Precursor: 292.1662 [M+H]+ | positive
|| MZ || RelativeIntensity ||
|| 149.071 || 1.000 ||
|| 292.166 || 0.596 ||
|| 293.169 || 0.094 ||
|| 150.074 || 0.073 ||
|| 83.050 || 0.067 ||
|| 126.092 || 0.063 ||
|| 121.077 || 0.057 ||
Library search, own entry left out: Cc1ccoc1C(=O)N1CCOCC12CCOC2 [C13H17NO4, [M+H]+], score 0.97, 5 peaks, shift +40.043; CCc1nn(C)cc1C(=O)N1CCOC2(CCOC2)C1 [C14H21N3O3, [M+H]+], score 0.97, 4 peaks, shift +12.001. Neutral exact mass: 291.1583. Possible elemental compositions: C8H21N9OS (-0.2 ppm), C15H21N3O3 (+2.2 ppm), C9H22N7O2P (+5.7 ppm), C10H21F4N3O2 (+6.6 ppm), C15H21F4N (-7.2 ppm); 14 CHNOPSFCl formulas within 10 ppm. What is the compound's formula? C15H21N3O3. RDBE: 7. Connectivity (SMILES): Cn1ncc(C(=O)N2CCOC3(CCOC3)C2)c1C1CC1. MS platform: Bruker timsTOF Pro 2. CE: 20 eV. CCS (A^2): 166.6.
